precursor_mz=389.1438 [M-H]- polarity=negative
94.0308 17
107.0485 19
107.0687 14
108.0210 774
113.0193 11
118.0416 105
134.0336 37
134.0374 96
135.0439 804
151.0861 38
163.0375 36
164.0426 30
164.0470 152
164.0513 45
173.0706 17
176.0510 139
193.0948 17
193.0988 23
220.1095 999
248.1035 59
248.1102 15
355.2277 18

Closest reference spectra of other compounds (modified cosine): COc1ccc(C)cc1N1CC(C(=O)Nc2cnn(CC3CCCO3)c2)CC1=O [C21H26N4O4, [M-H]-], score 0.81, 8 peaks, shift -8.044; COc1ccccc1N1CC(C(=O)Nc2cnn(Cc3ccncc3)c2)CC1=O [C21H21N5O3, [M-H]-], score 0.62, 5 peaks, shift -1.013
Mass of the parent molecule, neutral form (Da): 390.1503
Formulas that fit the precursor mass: C19H20F2N4O3 (+1.9 ppm), C15H27N4O4PS (+5.2 ppm), C21H23FO6 (+8.2 ppm); 124 CHNOPSFCl formulas within 10 ppm
State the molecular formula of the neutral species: C19H20F2N4O3
Which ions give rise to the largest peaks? 248.1035 C12H14N3O3-, 220.1095 C11H14N3O2-, 164.0513 C9H7FNO-, 164.0470 C7H6N3O2-, 118.0416 C6H4N3-
Which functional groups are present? amide, lactam, benzene ring, pyrazole, aryl fluoride
Report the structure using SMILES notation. O=C(Nc1cnn(CC2CCCO2)c1)C1CC(=O)N(c2ccc(F)cc2F)C1
Instrument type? Bruker timsTOF Pro 2
CE: 60 eV
Collision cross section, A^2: 199.6
